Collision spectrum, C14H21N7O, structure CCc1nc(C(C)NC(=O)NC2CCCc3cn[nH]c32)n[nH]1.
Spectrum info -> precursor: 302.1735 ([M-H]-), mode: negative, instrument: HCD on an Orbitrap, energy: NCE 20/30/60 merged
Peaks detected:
mz[41.014]=10 CHN2-, mz[96.056]=7 C4H6N3-, mz[122.072]=6 C6H8N3-, mz[139.098]=100 C6H11N4-, mz[302.173]=5 C14H20N7O-
